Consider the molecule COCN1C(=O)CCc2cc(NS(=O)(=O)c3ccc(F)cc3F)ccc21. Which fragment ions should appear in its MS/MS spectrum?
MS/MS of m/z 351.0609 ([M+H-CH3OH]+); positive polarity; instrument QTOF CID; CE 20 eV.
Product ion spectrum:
tall | 323.0661 [C15H13F2N2O2S+]
medium | 145.0768 146.0844 [C9H10N2+] 174.0791 [C10H10N2O+] 351.0614 [C16H13F2N2O3S+]
CCS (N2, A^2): 178.2
